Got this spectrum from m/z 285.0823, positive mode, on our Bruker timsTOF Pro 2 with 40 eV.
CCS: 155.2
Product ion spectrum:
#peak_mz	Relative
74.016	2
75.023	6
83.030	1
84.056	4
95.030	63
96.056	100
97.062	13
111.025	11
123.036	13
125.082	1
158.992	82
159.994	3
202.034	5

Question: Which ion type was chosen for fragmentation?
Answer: [M+H]+
Question: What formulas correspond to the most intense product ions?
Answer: 202.034 C8H9FNO2S+, 158.992 C6H4FO2S+, 96.056 C4H6N3+, 95.030 C6H4F+, 84.056 C3H6N3+, 75.023 C6H3+
Question: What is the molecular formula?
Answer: C11H13FN4O2S
Question: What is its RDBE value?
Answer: 7
Question: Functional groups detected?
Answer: sulfonamide, benzene ring, aryl fluoride
Question: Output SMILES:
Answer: CN(Cc1ncnn1C)S(=O)(=O)c1ccccc1F
Question: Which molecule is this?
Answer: 2-fluoro-N-methyl-N-[(1-methyl-1H-1,2,4-triazol-5-yl)methyl]benzene-1-sulfonamide
